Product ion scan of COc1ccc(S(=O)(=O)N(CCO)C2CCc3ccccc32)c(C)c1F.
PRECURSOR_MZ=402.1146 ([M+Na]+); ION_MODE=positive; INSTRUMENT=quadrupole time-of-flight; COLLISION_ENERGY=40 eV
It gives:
(283.037, 5);(265.126, 5);(167.064, 5);(167.058, 3);(139.059, 5);(139.056, 2) "C8H8FO+";(117.070, 100) "C9H9+";(115.053, 3);(111.028, 3);(91.054, 3) "C7H7+"
Ion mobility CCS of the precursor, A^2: 191.8
